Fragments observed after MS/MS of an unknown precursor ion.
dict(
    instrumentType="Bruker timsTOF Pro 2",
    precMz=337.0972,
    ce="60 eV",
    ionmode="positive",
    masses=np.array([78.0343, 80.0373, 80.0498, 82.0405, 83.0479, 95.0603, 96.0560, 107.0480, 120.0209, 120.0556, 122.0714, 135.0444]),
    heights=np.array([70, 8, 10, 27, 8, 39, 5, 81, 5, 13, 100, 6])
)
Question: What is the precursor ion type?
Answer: [M+H]+
Question: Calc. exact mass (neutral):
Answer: 336.0892
Question: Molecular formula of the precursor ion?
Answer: C14H17N4O4S+
Question: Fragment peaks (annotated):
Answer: 135.0444 C8H7O2+, 122.0714 C6H8N3+, 120.0556 C6H6N3+, 107.0480 C7H7O+, 96.0560 C4H6N3+, 82.0405 C3H4N3+, 80.0373 C4H4N2+
Question: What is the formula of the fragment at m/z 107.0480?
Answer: C7H7O+
Question: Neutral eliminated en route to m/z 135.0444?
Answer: C6H10N4O2S
Question: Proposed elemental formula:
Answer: C14H16N4O4S
Question: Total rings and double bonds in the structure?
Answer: 9
Question: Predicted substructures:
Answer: ester; methoxy; sulfonamide; benzene ring
Question: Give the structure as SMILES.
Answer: COC(=O)c1cccc(S(=O)(=O)NC2(c3nnc[nH]3)CCC2)c1
